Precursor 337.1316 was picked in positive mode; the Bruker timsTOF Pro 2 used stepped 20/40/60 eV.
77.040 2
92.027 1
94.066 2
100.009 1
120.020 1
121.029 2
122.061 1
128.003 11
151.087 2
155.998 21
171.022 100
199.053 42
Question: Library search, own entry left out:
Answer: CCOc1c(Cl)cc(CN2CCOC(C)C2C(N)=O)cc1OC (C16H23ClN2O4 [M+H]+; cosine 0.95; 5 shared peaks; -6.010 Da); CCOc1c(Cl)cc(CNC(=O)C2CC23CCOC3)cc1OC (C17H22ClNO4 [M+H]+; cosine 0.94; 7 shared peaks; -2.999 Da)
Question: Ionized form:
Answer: [M+H]+
Question: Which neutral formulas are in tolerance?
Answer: C17H21ClN2O3 (+0.8 ppm), C9H19F3N4O6 (-4.0 ppm), C9H22ClFN4O6 (+9.3 ppm); 63 CHNOPSFCl formulas within 10 ppm
Question: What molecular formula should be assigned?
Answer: C17H21ClN2O3
Question: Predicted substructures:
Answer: amide, methoxy, nitrile, benzene ring, aryl chloride
Question: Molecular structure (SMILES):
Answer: CCOc1c(Cl)cc(CNC(=O)C2(C#N)CCCC2)cc1OC
